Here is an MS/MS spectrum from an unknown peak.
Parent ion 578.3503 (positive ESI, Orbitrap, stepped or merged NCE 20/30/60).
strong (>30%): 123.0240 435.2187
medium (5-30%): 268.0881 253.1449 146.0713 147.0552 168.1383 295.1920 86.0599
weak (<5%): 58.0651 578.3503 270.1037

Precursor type [M+H]+; M(neutral) = 578.3503 - 1.0073 = 577.3430 Da.
101 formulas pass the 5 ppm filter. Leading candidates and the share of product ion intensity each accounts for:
C24H46F2N9O3P +0.2 ppm, 88%
C33H44FN5O3 +0.4 ppm, 100%
C28H45ClFN9O +1.8 ppm, 89%
Formula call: C33H44FN5O3 | +0.4 ppm | RDBE 14
Main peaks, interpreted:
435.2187 C25H28FN4O2+, loss of C8H17NO
295.1920 C18H23N4+, loss of C15H22FNO3
268.0881 C15H11FN3O+, loss of C18H34N2O2
168.1383 C10H18NO+, loss of C23H27FN4O2
123.0240 C7H4FO+, loss of C26H41N5O2
86.0599 C4H8NO+, loss of C29H37FN4O2
58.0651 C3H8N+, loss of C30H37FN4O3
Putative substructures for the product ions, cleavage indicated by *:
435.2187 *Cc1ccc2nc(NC(=O)c3ccc(F)cc3)n(C3CCC(C(=O)NC(C)C)CC3)c2c1
268.0881 *Cc1ccc2nc(NC(=O)c3ccc(F)cc3)n(*)c2c1
168.1383 *C1CCC(C(=O)NC(C)C)CC1
123.0240 *C(=O)c1ccc(F)cc1
Which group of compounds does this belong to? Benzene and substituted derivatives / Benzoic acids and derivatives
Confirmed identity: Belizatinib, C33H44FN5O3, CC(C)NC(=O)C1CCC(n2c(NC(=O)c3ccc(F)cc3)nc3ccc(CN4CCC(C(C)(C)O)CC4)cc32)CC1
Exact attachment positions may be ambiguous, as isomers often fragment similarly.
